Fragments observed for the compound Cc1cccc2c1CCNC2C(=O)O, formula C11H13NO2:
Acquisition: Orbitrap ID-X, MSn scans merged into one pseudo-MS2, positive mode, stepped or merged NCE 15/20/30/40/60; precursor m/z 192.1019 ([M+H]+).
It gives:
Abundant [>30%] at m/z 146.096	192.102.
Less abundant [5-30%] at m/z 91.054	103.054	115.054	119.085	130.065	131.073.
Low abundance [<5%] at m/z 65.038	77.038	89.039	95.049	104.062	117.070	128.062	129.070.
